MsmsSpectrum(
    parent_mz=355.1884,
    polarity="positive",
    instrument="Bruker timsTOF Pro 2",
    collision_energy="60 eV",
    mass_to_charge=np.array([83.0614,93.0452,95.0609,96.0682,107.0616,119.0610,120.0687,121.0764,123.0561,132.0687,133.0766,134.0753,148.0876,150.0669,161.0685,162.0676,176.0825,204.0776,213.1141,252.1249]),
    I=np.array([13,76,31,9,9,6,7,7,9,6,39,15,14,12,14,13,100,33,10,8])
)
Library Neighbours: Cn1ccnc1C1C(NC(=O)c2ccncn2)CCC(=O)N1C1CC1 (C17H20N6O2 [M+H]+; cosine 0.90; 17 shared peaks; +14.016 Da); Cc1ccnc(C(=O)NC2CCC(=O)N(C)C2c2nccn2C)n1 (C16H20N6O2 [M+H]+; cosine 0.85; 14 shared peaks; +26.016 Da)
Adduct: [M+H]+
Candidate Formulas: C16H35O2PS2 (-1.4 ppm), C18H22N6O2 (+2.0 ppm), C15H23F5N4 (-8.9 ppm); 51 CHNOPSFCl formulas within 10 ppm
Formula: C18H22N6O2
Fragments: 204.0776 C10H10N3O2+, 176.0825 C9H10N3O+, 162.0676 C8H8N3O+, 148.0876 C8H10N3+, 133.0766 C8H9N2+, 95.0609 C5H7N2+, 93.0452 C5H5N2+, 83.0614 C4H7N2+
Smiles: Cc1ccnc(C(=O)NC2CCC(=O)N(C3CC3)C2c2nccn2C)n1
Name: N-[(2R,3R)-1-cyclopropyl-2-(1-methyl-1H-imidazol-2-yl)-6-oxopiperidin-3-yl]-4-methylpyrimidine-2-carboxamide
